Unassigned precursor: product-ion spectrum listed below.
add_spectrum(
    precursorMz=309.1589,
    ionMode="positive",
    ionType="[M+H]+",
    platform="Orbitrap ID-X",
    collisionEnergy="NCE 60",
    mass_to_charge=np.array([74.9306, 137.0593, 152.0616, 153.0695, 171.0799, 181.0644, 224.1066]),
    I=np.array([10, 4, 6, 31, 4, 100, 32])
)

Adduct [M+H]+ -> M = 309.1589 - 1.0073 = 308.1516 Da
14 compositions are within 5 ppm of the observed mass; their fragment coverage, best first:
C19H20N2O2 -2.8 ppm, 94%
C12H17FN8O +2.2 ppm, 92%
C10H22FN6O2P -3.1 ppm, 91%
best_formula=C19H20N2O2 ppm_error=-2.8 rdbe=11
Fragment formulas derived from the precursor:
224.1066 C15H14NO+, loss of C4H7NO
181.0644 C13H9O+, loss of C6H12N2O
171.0799 C12H11O+, loss of C7H10N2O
153.0695 C12H9+, loss of C7H12N2O2
152.0616 C12H8+, loss of C7H13N2O2
Fragments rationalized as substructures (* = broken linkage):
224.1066 *CCN(*)C(=O)c1ccc(-c2ccccc2)cc1
181.0644 *C(=O)c1ccc(-c2ccccc2)cc1
153.0695 *c1ccc(-c2ccccc2)cc1
152.0616 *c1ccc(-c2ccccc2)cc1
The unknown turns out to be 4-(biphenyl-4-ylcarbonyl)-3-ethylpiperazin-2-one; its formula is C19H20N2O2 and its SMILES is CCC1C(=O)NCCN1C(=O)c1ccc(-c2ccccc2)cc1.
